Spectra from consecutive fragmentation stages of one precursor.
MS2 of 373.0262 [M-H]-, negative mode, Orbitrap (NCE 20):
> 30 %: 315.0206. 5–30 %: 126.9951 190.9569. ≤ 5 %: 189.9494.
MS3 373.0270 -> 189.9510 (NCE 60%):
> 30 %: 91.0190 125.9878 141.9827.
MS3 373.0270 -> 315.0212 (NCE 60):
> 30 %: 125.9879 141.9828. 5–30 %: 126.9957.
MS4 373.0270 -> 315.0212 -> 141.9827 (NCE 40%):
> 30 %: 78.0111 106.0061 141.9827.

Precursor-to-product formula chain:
C14H14ClN2O6S- -(C2H2O2)-> C12H12ClN2O4S-
Formula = C14H15ClN2O6S
Smiles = CCc1onc(C)c1NS(=O)(=O)c1ccc(OCC(=O)O)c(Cl)c1
